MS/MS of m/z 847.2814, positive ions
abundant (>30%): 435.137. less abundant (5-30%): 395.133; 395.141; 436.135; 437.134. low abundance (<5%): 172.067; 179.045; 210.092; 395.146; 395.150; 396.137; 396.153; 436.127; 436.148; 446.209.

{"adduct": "[2M+Na]+", "formula": "C22H24N2O4S", "precursor_ion": "C44H48N4NaO8S2+", "name": "4-({2-hydroxy-4-azatricyclo[4.2.1.0,3,7]nonan-4-yl}sulfonyl)-N-methyl-N-phenylbenzamide", "smiles": "CN(C(=O)c1ccc(S(=O)(=O)N2CC3CC4CC3C2C4O)cc1)c1ccccc1", "instrument": "Bruker timsTOF Pro 2", "collision_energy": "60 eV", "ccs": "283.6"}
